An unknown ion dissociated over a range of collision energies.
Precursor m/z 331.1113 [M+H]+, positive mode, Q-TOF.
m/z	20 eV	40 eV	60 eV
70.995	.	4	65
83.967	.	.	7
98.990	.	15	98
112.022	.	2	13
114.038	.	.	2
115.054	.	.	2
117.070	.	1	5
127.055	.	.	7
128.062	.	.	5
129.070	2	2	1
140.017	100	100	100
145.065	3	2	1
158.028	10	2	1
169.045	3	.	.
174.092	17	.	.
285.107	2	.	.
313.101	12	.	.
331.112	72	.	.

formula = C17H18N2O3S
smiles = Cc1nc(C(=O)N2CC(C(=O)O)C(c3ccccc3)C2)c(C)s1
